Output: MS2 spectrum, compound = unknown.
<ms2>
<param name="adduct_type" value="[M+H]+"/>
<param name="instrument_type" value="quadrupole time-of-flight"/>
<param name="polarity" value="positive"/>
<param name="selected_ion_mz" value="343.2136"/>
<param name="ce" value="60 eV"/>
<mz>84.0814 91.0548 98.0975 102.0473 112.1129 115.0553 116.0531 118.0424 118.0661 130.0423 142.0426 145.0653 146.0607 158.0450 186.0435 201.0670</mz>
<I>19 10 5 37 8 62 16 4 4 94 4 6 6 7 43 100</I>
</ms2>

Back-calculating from [M+H]+, 343.2136 - 1.0073 yields a neutral mass of 342.2063 Da.
How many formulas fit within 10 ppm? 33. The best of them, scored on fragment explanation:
C19H26N4O2 +2.2 ppm, 94%
C14H27ClN8 +4.7 ppm, 77%
C14H26F4N4O +6.0 ppm, 52%
C12H23FN10O +6.7 ppm, 84%
m/z 186.0435 -> C10H6N2O2+ (from C19H26N4O2); no match within C12H23FN10O.
The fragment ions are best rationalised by C19H26N4O2 (delta +2.2 ppm, RDBE 9).
Top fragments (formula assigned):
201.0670 C11H9N2O2+, loss of C8H18N2
186.0435 C10H6N2O2+, loss of C9H21N2
118.0424 C6H4N3+, loss of C13H23NO2
112.1129 C7H14N+, loss of C12H13N3O2
98.0975 C6H12N+, loss of C13H15N3O2
91.0548 C7H7+, loss of C12H20N4O2
84.0814 C5H10N+, loss of C14H17N3O2
For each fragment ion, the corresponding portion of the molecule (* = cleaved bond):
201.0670 *C(=O)c1cc(-c2ccccc2OC)n[nH]1
186.0435 *Oc1ccccc1-c1cc(C(*)=O)[nH]n1
112.1129 *CC1(N(C)C)CCC1
98.0975 *C1(N(C)C)CCC1
Spectrum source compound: COc1ccccc1-c1cc(C(=O)N(C)CC2(N(C)C)CCC2)[nH]n1, C19H26N4O2.
